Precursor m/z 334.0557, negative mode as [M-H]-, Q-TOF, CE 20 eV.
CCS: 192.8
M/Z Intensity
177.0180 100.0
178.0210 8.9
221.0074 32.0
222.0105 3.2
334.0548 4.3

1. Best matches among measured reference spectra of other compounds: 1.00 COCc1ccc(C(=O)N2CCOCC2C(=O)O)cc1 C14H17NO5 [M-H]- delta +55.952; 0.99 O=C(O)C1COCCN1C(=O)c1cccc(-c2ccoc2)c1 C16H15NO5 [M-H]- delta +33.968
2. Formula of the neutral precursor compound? C16H14FNO4S
3. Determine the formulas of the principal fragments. 177.0180 C10H6FS-
4. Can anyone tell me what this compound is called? 4-[5-(2-fluorophenyl)thiophene-2-carbonyl]morpholine-3-carboxylic acid
5. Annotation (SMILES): O=C(O)C1COCCN1C(=O)c1ccc(-c2ccccc2F)s1
